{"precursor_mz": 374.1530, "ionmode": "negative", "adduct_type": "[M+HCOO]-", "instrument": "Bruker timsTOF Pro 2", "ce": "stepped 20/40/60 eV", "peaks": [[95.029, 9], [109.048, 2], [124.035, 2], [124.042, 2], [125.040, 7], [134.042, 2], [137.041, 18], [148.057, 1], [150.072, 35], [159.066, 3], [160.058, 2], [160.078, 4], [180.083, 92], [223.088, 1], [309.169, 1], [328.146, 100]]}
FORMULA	C18H20FN3O2
SMILES	Cc1ccc(CNC(=O)N2CCOC(c3cccc(F)c3)C2)cn1
NAME	2-(3-fluorophenyl)-N-[(6-methylpyridin-3-yl)methyl]morpholine-4-carboxamide
